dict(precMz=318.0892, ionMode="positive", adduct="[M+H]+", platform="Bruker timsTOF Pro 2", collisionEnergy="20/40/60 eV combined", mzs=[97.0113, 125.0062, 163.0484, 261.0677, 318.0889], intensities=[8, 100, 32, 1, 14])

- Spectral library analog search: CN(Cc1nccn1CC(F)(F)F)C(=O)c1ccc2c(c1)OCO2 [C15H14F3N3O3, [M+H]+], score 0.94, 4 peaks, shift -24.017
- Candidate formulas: C13H14F3N3OS (+3.0 ppm), C13H9F2N7O (-5.5 ppm), C11H18ClF2NO5 (-7.0 ppm), C12H22ClF2NS2 (-9.8 ppm); 62 CHNOPSFCl formulas within 10 ppm
- What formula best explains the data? C13H14F3N3OS
- Molecular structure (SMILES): Cc1ccsc1C(=O)N(C)Cc1nccn1CC(F)(F)F
- Name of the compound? N,3-dimethyl-N-{[1-(2,2,2-trifluoroethyl)-1H-imidazol-2-yl]methyl}thiophene-2-carboxamide
